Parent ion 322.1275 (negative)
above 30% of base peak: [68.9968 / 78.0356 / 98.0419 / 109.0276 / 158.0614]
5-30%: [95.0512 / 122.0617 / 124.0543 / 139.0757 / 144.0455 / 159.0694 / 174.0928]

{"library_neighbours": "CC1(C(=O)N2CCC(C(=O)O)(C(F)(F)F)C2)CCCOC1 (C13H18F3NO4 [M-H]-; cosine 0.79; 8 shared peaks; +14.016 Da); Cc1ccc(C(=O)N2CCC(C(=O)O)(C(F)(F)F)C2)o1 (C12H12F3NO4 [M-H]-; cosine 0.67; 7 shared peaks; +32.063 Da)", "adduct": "[M-H]-", "candidate_formulas": "C14H20F3NO4 (+1.0 ppm), C14H26ClNO3S (+8.0 ppm), C12H18ClN9 (-8.0 ppm); 37 CHNOPSFCl formulas within 10 ppm", "formula": "C14H20F3NO4", "fragments": "139.0757 C8H11O2-, 109.0276 C4H4F3-, 68.9968 CF3-", "groups": "carboxylic acid; amide; pyrrolidine; trifluoromethyl", "smiles": "CC1OC(C)C(C(=O)N2CCC(C(=O)O)(C(F)(F)F)C2)C1C", "instrument": "Bruker timsTOF Pro 2", "collision_energy": "60 eV", "ccs": "171.3"}
